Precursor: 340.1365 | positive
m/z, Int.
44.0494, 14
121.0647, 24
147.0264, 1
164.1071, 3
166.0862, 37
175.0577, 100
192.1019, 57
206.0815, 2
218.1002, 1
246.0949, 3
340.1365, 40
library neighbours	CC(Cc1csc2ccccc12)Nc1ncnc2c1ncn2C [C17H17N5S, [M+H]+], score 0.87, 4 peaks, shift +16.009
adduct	[M+H]+
candidate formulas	C20H21NO2S (-0.2 ppm), C9H21ClF3N5O3 (+2.1 ppm), C15H16F3N5O (-4.3 ppm); 25 CHNOPSFCl formulas within 5 ppm
formula	C20H21NO2S
smiles	CC(Cc1csc2ccccc12)NC(=O)C(C)Oc1ccccc1
name	N-[1-(1-benzothiophen-3-yl)propan-2-yl]-2-phenoxypropanamide
instrument	Orbitrap ID-X
collision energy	NCE 15
